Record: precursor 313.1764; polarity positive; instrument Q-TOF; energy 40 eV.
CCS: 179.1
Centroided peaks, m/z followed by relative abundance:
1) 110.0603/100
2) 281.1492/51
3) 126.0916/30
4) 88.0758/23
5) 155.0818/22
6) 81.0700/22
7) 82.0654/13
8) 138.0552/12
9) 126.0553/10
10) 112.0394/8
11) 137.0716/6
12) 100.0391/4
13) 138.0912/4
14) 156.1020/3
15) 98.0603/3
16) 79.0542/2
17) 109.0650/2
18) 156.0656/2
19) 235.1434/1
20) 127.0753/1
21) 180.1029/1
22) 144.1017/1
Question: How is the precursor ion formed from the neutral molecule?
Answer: [M+H]+
Question: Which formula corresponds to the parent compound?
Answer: C15H24N2O5
Question: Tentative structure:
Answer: N1(CCOC)CC(C(=O)NC2CCC(C(=O)O)CC2)CC1=O
Question: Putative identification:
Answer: 4-[1-(2-methoxyethyl)-5-oxopyrrolidine-3-amido]cyclohexane-1-carboxylic acid
